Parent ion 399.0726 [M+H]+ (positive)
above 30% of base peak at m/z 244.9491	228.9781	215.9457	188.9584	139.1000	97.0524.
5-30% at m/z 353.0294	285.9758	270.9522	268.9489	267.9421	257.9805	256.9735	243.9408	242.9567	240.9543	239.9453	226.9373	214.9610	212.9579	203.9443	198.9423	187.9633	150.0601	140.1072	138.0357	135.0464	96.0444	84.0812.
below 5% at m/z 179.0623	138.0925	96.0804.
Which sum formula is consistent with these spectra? C17H20BrFN2O3. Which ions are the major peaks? 244.9491 C8H5BrFNO2+; 215.9457 C7H4BrFNO+; 188.9584 C6H5BrFN+. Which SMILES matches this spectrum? CCOc1cc(Br)c(F)cc1NC(=O)c1oc(CC(C)C)nc1C. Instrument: Bruker timsTOF Pro 2. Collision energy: 60 eV. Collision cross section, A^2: 191.3.
